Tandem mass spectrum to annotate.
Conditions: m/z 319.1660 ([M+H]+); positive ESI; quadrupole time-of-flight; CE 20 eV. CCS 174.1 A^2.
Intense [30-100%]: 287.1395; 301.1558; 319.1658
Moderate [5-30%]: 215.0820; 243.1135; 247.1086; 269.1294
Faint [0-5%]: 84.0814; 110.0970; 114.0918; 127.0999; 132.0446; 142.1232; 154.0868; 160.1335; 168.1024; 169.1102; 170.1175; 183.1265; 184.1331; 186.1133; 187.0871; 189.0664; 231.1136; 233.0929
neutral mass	318.1580
precursor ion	C17H23N2O4+
fragments	301.1558 C17H21N2O3+, 287.1395 C16H19N2O3+, 269.1294 C16H17N2O2+, 247.1086 C13H15N2O3+, 215.0820 C12H11N2O2+
neutral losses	H2O (water) to 301.1558; CH4O (methanol) to 287.1395
formula	C17H22N2O4
rdbe	8
groups	amide; methoxy; nitrile; benzene ring; morpholine
smiles	COCC1CN(C(=O)COc2ccccc2C#N)CC(C)(C)O1
